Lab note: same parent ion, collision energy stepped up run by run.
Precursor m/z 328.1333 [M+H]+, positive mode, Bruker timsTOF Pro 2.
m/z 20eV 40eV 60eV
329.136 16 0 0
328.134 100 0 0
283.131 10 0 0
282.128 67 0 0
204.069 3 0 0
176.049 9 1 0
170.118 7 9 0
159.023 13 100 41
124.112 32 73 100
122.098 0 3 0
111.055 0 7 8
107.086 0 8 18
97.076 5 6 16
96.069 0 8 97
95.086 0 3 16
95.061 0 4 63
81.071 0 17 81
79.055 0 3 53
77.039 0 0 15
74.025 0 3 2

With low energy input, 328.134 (C14H22N3O4S+) is the prominent product ion; with high energy input, 124.112 (C8H14N+) is.
FRAGMENTS: 282.128 C13H20N3O2S+; 124.112 C8H14N+; 107.086 C8H11+; 97.076 C5H9N2+; 96.069 C5H8N2+; 95.086 C7H11+; 95.061 C5H7N2+; 81.071 C6H9+
FORMULA: C14H21N3O4S
SMILES: Cc1n[nH]c(C)c1S(=O)(=O)N1C(C(=O)O)CC2CCCCC21
